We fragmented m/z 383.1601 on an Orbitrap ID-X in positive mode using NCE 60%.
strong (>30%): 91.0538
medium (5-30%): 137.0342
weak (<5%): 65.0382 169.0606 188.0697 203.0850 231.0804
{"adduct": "[M+H]+", "candidate_formulas": "C21H22N2O5 (-0.1 ppm), C17H18F4N6 (-0.2 ppm), C16H23ClN6O3 (+2.1 ppm), C9H25F3N8OS2 (-4.3 ppm); 56 CHNOPSFCl formulas within 5 ppm", "formula": "C21H22N2O5", "fragments": "137.0342 C6H5N2O2+; 91.0538 C7H7+", "diagnostic_ions": "91.0538 = benzyl/tropylium", "smiles": "COC(=O)C1=C(C)NC(=O)NC1c1ccc(OCc2ccccc2)c(OC)c1"}
